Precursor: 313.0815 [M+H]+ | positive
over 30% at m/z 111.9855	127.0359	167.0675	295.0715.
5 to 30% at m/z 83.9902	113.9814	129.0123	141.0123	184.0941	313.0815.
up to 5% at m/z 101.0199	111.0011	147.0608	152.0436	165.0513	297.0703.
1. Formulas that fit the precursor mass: C14H14F2N2O2S (-0.6 ppm), C12H16F3O4P (+1.3 ppm), C7H11F3N8OS (+4.4 ppm), C9H9F5N6O (-5.1 ppm); 71 CHNOPSFCl formulas within 10 ppm
2. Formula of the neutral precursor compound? C14H14F2N2O2S
3. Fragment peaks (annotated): 295.0715 C14H13F2N2OS+; 167.0675 C10H9F2+; 127.0359 C7H5F2+; 111.9855 C4H2NOS+; 83.9902 C3H2NS+
4. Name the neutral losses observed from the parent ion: H2O (water) to 295.0715
5. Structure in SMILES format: O=C(NCC(CO)Cc1ccc(F)c(F)c1)c1cscn1
6. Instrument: Bruker timsTOF Pro 2
7. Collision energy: stepped 20/40/60 eV
8. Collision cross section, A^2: 164.4
